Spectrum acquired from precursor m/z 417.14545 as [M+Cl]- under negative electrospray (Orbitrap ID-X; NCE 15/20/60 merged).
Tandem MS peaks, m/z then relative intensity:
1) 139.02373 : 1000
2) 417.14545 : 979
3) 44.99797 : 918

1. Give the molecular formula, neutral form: C19H22N6O3
2. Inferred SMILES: Cn1c(N2CCC(NC(=O)Cc3cn4ccccc4n3)C2)cc(=O)n(C)c1=O
